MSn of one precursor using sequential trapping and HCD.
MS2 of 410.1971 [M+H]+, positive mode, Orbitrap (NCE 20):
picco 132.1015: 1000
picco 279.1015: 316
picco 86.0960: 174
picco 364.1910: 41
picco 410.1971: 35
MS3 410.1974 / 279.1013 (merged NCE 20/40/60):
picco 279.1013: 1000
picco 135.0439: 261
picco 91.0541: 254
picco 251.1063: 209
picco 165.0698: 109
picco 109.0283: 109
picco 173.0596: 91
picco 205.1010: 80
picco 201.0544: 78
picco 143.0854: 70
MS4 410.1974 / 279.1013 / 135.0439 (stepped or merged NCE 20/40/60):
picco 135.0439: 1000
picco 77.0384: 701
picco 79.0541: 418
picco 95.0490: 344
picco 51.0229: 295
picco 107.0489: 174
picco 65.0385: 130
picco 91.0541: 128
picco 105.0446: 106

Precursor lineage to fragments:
C24H28NO5+, minus C6H13NO2 gives C18H15O3+
Proposed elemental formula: C24H27NO5
Structure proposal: Cc1c(Cc2ccccc2)c(=O)oc2c(CNC(CC(C)C)C(=O)O)c(O)ccc12
Which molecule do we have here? EiM07-17296
